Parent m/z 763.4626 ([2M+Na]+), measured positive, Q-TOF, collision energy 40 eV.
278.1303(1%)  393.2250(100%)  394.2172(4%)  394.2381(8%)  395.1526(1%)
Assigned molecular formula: C21H30N4O2
Which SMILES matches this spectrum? Cc1ccccc1-n1nc(C(C)(C)C)cc1NC(=O)NCC1CCC(O)C1
